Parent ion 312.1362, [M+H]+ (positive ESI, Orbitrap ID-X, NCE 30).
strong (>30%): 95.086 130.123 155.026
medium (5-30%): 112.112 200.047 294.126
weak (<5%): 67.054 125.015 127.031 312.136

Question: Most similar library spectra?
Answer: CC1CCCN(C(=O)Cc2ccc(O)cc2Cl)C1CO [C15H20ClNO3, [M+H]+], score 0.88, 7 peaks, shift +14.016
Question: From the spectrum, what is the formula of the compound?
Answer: C16H22ClNO3
Question: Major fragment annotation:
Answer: 155.026 C8H8ClO+, 130.123 C7H16NO+, 95.086 C7H11+
Question: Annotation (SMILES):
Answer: COc1ccc(Cl)cc1CC(=O)NC1CCCCC1CO
